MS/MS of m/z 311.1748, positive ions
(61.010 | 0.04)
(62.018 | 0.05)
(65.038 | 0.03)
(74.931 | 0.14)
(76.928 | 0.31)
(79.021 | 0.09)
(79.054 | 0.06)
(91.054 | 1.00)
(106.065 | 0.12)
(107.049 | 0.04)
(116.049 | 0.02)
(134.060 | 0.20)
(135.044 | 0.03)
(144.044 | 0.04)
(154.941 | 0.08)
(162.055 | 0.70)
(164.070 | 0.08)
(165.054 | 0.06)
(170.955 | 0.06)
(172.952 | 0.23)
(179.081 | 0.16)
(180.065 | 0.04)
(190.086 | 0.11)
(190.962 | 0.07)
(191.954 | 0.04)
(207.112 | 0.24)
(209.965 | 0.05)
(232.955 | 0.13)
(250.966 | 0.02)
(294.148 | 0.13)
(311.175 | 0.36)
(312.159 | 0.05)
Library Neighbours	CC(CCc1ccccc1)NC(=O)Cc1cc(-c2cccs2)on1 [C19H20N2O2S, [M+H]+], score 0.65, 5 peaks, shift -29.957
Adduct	[M+H-H2O]+
Formula	C19H24N2O3
Rdbe	9
Name	labetalol
Smiles	CC(CCc1ccccc1)NCC(O)c1ccc(O)c(C(N)=O)c1
Instrument	Orbitrap ID-X
Collision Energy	merged NCE 20/30/60
